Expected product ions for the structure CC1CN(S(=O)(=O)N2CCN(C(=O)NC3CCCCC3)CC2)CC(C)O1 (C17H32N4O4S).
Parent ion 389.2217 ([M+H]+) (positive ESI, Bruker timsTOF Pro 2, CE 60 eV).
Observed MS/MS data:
mz,intensity
149.0380,56
116.1074,47
98.0965,76
85.0759,100
83.0604,59
81.0693,3
70.0655,6
CCS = 195.8
